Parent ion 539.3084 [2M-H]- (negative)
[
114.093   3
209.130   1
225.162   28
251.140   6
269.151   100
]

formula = C13H22N2O4
groups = carboxylic acid; amide; lactam
smiles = CN1CC(NC(=O)CC(C)(C)CC(=O)O)CCC1=O
instrument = Bruker timsTOF Pro 2
collision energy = 20/40/60 eV combined
ccs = 233.8
